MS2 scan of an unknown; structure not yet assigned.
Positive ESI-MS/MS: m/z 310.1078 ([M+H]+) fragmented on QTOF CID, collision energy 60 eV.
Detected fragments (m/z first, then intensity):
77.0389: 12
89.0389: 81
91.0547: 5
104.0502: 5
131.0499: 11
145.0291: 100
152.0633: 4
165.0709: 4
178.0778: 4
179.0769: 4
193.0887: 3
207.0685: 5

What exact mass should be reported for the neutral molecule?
309.1001
Any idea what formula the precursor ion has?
C18H16NO4+
Which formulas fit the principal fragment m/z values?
145.0291 C9H5O2+, 131.0499 C9H7O+, 91.0547 C7H7+, 89.0389 C7H5+, 77.0389 C6H5+
Give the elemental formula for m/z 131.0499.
C9H7O+
Determine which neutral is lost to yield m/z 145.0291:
C9H11NO2
Any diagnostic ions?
77.0389 = phenyl
Molecular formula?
C18H15NO4
Index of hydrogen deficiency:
12
Does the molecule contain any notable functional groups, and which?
ester; amide; methoxy; benzene ring; furan
Structure, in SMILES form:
COC(=O)c1ccc(C)c(NC(=O)c2cc3ccccc3o2)c1
